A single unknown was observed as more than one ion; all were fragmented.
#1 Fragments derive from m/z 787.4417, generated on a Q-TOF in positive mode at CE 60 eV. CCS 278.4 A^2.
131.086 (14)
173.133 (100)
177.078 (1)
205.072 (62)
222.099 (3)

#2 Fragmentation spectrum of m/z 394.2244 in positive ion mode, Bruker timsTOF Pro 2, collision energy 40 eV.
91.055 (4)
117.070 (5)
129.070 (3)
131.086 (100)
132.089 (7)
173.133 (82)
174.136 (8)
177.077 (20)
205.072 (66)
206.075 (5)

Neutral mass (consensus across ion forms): 393.2172 from 787.4417 as [2M+H]+, 393.2171 from 394.2244 as [M+H]+
FORMULA	C22H27N5O2
FRAGMENTS	from the [M+H]+ precursor, 205.072 C9H9N4O2+, 177.077 C8H9N4O+, 173.133 C13H17+, 131.086 C10H11+, 117.070 C9H9+
SMILES	n1c(CCC(=O)NC2CCCc3ccc(C(C)C)cc32)[nH]c(=O)c2cnn(C)c12
